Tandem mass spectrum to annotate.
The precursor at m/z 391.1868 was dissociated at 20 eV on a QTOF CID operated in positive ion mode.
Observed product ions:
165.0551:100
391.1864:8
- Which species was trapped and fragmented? [M+H]+
- Neutral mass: 390.1791
- Assigned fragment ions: 165.0551 C9H9O3+
- Based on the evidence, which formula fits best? C20H26N2O6
- Substructures: carboxylic acid; amide; methoxy; benzene ring; piperidine
- SMILES: COc1ccc(C(=O)N2CCC(NC(=O)C3(C(=O)O)CCC3)CC2)c(OC)c1
